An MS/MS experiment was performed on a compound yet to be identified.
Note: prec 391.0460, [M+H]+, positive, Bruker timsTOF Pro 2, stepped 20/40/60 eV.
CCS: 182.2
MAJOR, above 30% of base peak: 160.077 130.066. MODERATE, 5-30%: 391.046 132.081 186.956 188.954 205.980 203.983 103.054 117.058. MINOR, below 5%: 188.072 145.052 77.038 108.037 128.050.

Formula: C18H16BrFN2O2
Name: N-[(5-bromo-2-fluorophenyl)methyl]-2-(4-methoxy-1H-indol-3-yl)acetamide
Smiles: COc1cccc2[nH]cc(CC(=O)NCc3cc(Br)ccc3F)c12
